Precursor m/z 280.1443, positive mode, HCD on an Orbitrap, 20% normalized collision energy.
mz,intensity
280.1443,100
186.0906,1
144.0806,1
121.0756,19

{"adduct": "[M+H]+", "formula": "C17H17N3O", "fragments": "121.0756 C7H9N2+", "rdbe": "11", "smiles": "C1(C(=O)c2cn(C)c3ccccc23)CCc2nc[nH]c2C1", "name": "Ramosetron"}
